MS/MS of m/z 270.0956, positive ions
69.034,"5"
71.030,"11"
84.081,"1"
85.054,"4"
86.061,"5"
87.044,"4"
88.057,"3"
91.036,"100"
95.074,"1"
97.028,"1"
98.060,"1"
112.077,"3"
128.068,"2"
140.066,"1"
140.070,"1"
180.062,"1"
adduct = [M+H]+
candidate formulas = C10H14F3NO4 (+3.1 ppm), C8H11N7O4 (+4.0 ppm), C6H13F2N7OS (+4.8 ppm), C12H15NO6 (-6.0 ppm), C10H18Cl2FN3 (+8.0 ppm); 20 CHNOPSFCl formulas within 10 ppm
formula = C10H14F3NO4
fragments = 91.036 C4H5F2+; 86.061 C4H8NO+; 71.030 C4H4F+
smiles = O=C(O)C1CCC(C(=O)NCCCC(F)(F)F)O1
instrument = Bruker timsTOF Pro 2
collision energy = 60 eV
ccs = 151.6
